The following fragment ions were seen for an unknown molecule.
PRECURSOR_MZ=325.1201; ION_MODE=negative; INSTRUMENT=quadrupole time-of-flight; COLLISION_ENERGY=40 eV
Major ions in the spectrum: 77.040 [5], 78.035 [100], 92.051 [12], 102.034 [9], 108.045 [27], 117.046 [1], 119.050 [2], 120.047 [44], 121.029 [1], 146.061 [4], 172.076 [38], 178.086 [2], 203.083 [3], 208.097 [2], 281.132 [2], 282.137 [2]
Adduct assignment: [M-H]-
What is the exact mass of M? 326.1267
Determine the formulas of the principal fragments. 120.047 C7H6NO-; 108.045 C6H6NO-; 78.035 C5H4N-
Give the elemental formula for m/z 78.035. C5H4N-
Molecular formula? C18H18N2O4
Sum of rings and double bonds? 11
Contained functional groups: carboxylic acid, amide, benzene ring, pyridine
Give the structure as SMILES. O=C(O)c1cccc(C(=O)NC2CCCOC2c2ccncc2)c1
